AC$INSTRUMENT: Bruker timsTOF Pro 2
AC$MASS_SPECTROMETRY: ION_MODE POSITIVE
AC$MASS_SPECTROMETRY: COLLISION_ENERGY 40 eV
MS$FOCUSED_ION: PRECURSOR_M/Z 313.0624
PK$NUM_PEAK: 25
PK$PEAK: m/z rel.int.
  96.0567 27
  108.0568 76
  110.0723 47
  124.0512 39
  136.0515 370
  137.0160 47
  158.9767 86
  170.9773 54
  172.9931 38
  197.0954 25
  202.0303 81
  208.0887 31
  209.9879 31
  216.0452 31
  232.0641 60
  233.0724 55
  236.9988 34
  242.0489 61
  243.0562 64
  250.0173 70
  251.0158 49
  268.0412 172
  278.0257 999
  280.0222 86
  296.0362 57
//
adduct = [M+H]+
neutral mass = 312.0545
precursor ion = C13H15Cl2N4O+
fragments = 296.0362 C13H12Cl2N3O+, 278.0257 C13H10Cl2N3+, 268.0412 C12H12Cl2N3+, 243.0562 C13H10ClN3+, 233.0724 C12H12ClN3+, 232.0641 C12H11ClN3+, 170.9773 C8H5Cl2+, 158.9767 C7H5Cl2+
formula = C13H14Cl2N4O
rdbe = 8
smiles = Cn1cc(C(N)=O)c(NCCc2cc(Cl)cc(Cl)c2)n1
